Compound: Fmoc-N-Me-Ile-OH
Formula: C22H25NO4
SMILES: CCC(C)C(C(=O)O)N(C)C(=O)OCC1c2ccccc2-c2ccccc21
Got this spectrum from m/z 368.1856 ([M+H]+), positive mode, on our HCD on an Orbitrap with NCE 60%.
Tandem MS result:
BIG PEAKS [above 30% of base peak]: 100.112 178.078 179.086
MID-SIZE PEAKS [5-30%]: 69.070
SMALL PEAKS [below 5%]: 44.049 88.039
